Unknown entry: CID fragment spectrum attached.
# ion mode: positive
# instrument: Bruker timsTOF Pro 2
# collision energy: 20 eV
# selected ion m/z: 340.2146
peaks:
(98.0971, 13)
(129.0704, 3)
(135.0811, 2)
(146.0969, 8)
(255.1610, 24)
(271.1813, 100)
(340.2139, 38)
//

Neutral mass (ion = [M+H]+): 340.2146 - 1.0073 = 339.2073 Da.
Taking C19H25N5O from the 21 candidates at 10 ppm (+4.2 ppm error, RDBE 10).
Fragments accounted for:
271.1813 C17H23N2O+, loss of C2H3N3
255.1610 C15H19N4+, loss of C4H7NO
146.0969 C10H12N+, loss of C9H14N4O
98.0971 C6H12N+, loss of C13H14N4O
Bond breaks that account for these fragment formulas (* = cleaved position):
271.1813 *CC1CCN(C(C(=O)NC2CC2)c2ccccc2)CC1
255.1610 *C(c1ccccc1)N1CCC(Cn2ccnn2)CC1
98.0971 *CC1CCN(*)CC1
Output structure O=C(NC1CC1)C(c1ccccc1)N1CCC(Cn2ccnn2)CC1, formula C19H25N5O.
Isomers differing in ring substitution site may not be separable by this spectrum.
